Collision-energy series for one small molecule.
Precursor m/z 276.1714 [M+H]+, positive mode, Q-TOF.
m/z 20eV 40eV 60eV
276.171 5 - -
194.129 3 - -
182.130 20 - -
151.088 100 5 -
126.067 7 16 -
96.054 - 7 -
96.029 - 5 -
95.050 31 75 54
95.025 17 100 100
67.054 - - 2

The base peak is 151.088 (C8H11N2O+) when the collision energy is low and 95.025 (C4H3N2O+) when it is high.
1. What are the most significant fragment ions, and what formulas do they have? 182.130 C9H16N3O+, 151.088 C8H11N2O+, 126.067 C5H8N3O+, 95.050 C6H7O+, 95.025 C4H3N2O+
2. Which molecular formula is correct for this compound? C15H21N3O2
3. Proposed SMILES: Cc1occc1CN(C)C(=O)c1cnn(C(C)(C)C)c1
